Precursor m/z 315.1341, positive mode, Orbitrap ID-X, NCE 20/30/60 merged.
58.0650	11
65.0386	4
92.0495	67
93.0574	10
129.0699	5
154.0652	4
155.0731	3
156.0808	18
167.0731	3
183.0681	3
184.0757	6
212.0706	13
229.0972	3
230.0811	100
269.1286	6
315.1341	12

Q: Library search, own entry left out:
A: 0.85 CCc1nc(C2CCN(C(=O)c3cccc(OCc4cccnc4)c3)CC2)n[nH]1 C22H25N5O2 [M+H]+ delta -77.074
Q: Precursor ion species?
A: [M+H]+
Q: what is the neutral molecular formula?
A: C17H18N2O4
Q: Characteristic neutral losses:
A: CH2O2 (formic acid (or H2O + CO)) to 269.1286
Q: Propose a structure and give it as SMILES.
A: CC(C)(NC(=O)c1cccc(OCc2cccnc2)c1)C(=O)O
